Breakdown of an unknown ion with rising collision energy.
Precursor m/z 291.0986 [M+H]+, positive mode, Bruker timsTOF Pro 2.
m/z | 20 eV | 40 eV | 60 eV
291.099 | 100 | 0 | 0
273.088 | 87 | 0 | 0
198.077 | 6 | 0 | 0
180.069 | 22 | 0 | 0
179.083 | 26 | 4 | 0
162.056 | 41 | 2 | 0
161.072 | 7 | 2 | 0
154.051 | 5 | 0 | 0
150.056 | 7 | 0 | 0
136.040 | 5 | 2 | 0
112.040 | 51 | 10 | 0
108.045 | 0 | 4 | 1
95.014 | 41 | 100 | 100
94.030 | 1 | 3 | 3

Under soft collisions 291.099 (C14H15N2O5+) leads; under hard collisions 95.014 (C5H3O2+) leads.
Interpreted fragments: 273.088 C14H13N2O4+, 179.083 C9H11N2O2+, 162.056 C9H8NO2+, 112.040 C5H6NO2+, 95.014 C5H3O2+. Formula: C14H14N2O5. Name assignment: N-[(3R,4S)-4-(furan-2-amido)oxolan-3-yl]furan-2-carboxamide. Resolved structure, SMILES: c1ccoc1C(=O)NC1COCC1NC(=O)c1ccco1.
